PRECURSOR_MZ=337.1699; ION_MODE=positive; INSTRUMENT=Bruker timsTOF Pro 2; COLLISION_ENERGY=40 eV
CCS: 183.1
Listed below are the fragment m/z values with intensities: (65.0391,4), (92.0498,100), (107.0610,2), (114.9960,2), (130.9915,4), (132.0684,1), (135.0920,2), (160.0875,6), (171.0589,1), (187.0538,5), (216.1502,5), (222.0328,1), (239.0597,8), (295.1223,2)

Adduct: [M+H]+
Precursor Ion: C16H25N4O2S+
Fragments: 239.0597 C9H11N4O2S+, 187.0538 C7H11N2O2S+, 130.9915 C3H3N2O2S+, 92.0498 C6H6N+
Formula: C16H24N4O2S
Rdbe: 7
Smiles: CCC(C)n1cnc(S(=O)(=O)N(Cc2cccnc2)C(C)C)c1
